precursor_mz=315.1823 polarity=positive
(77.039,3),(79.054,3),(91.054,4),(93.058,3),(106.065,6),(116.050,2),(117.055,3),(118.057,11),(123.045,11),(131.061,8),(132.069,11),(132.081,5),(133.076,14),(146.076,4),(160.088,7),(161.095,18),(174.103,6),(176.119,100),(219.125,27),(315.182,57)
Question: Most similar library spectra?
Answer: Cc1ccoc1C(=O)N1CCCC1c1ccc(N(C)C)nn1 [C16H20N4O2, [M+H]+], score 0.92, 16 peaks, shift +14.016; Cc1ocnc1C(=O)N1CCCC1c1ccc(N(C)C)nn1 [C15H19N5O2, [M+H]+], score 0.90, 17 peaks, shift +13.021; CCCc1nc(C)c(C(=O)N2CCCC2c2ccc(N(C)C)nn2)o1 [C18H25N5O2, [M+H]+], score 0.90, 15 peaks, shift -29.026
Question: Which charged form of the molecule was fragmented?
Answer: [M+H]+
Question: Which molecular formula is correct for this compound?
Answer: C17H22N4O2
Question: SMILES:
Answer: c1(N(C)C)ccc(C2CCCN2C(=O)c2oc(C)cc2C)nn1
Question: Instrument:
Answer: Bruker timsTOF Pro 2
Question: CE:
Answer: 20/40/60 eV combined
Question: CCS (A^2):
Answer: 176.9
